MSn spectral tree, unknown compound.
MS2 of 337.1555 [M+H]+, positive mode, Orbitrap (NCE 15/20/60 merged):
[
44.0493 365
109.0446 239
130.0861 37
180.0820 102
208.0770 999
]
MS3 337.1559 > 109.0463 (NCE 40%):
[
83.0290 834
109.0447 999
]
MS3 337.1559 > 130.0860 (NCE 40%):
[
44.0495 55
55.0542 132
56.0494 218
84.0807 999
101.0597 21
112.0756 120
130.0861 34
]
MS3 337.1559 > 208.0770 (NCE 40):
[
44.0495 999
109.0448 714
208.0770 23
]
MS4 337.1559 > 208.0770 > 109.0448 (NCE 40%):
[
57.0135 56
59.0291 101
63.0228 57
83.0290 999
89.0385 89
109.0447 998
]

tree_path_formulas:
C17H22FN2O4+ -(C11H10FNO2)-> C6H12NO2+
C17H22FN2O4+ -(C6H11NO2)-> C11H11FNO2+ -(C4H5NO2)-> C7H6F+
1. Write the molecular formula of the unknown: C17H21FN2O4
2. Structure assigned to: 1-{2-[2-(2-fluorophenyl)-N-methylacetamido]acetyl}piperidine-3-carboxylic acid
3. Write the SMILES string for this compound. CN(CC(=O)N1CCCC(C(=O)O)C1)C(=O)Cc1ccccc1F
